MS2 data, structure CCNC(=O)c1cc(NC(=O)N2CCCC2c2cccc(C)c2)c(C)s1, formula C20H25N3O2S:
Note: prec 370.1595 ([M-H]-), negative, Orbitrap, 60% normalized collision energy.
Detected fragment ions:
138.001;100 (C6H4NOS-),41.998;26 (CNO-),132.081;10 (C9H10N-),130.066;5 (C9H8N-),91.055;4 (C7H7-),112.022;3 (C5H6NS-),209.039;2 (C9H9N2O2S-)
